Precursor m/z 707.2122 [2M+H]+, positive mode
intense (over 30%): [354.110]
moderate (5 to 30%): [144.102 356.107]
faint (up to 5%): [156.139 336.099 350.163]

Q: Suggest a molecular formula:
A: C17H20ClNO5
Q: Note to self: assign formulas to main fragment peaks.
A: 354.110 C17H21ClNO5+, 144.102 C7H14NO2+
Q: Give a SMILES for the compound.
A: N1(C(=O)Cc2cc(Cl)c3c(c2)OCCO3)CC(C(=O)O)CCC1C
Q: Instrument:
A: Bruker timsTOF Pro 2
Q: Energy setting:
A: 40 eV
Q: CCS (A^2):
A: 253.5
